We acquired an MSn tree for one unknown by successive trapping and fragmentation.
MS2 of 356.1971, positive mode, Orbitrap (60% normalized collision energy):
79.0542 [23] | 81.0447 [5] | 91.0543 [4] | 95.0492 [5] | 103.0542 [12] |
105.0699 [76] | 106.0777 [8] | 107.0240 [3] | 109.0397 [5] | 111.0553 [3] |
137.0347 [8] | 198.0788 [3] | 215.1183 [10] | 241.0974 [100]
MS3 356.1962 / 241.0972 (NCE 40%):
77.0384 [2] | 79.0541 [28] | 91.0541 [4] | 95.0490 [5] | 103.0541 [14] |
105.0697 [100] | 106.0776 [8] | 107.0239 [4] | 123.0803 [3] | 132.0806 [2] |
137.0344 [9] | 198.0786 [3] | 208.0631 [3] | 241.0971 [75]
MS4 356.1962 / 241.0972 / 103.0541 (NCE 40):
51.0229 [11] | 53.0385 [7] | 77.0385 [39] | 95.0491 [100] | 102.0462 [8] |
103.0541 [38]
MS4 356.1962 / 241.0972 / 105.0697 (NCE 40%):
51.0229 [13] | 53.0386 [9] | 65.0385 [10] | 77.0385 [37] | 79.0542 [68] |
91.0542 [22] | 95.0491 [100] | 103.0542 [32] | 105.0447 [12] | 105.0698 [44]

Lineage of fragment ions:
C20H26N3O3+, minus C6H13NO gives C14H13N2O2+, minus C6H6N2O2 gives C8H7+
C20H26N3O3+, minus C6H13NO gives C14H13N2O2+, minus C6H4N2O2 gives C8H9+
Which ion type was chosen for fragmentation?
[M+H]+
Chemical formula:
C20H25N3O3
Please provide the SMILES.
Cc1cccc(Oc2ccc(NC(=O)NC3(C)CCOCC3)cn2)c1C
